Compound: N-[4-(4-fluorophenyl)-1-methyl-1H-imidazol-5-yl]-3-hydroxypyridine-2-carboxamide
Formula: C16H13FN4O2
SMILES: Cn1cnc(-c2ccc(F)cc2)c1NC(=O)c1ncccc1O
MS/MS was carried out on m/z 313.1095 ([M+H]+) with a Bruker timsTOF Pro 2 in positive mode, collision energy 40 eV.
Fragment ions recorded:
strong (>30%): 218.073 [C11H9FN3O+] 192.094 [C10H11FN3+]
medium (5-30%): 191.062 177.046 165.083 151.067 150.036 96.045
weak (<5%): 176.038 149.065 136.056 135.048 124.056 122.040 94.029 [C5H4NO+]
CCS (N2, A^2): 172.2
